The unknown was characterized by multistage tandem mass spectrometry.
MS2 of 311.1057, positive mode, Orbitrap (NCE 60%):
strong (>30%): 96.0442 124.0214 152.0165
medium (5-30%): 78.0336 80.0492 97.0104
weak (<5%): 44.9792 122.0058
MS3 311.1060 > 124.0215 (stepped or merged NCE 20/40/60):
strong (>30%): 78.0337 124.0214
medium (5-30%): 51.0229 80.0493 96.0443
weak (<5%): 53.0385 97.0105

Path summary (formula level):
C14H19N2O4S+ -(C8H13NO4)-> C6H6NS+
{"adduct": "[M+H]+", "formula": "C14H18N2O4S", "smiles": "COC(=O)C1CC(OC)CN1C(=O)c1cccnc1SC", "name": "methyl 4-methoxy-1-(2-(methylthio)nicotinoyl)pyrrolidine-2-carboxylate"}
